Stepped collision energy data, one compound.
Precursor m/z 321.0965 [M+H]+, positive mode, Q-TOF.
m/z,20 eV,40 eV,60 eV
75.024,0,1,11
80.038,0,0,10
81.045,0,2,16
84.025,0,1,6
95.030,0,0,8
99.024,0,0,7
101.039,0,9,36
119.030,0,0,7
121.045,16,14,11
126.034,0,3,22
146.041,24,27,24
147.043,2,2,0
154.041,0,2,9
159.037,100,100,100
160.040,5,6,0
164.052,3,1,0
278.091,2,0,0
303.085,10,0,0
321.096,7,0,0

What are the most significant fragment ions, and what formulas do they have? 303.085 C15H10F3N4+; 121.045 C8H6F+. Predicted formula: C15H11F3N4O. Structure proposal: Cn1nc(-c2nc(C3Cc4ccc(F)cc43)no2)cc1C(F)F.
